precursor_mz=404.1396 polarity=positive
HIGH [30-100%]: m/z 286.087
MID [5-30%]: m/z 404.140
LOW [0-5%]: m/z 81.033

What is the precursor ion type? [M+H]+
Formula: C23H18FN3O3
Molecular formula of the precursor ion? C23H19FN3O3+
Can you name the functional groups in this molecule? amide; benzene ring; aryl fluoride
Tentative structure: CC(Oc1ccccc1F)C(=O)Nc1ccc(-c2nc(-c3ccccc3)no2)cc1
MS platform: Orbitrap ID-X
Which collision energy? NCE 20%
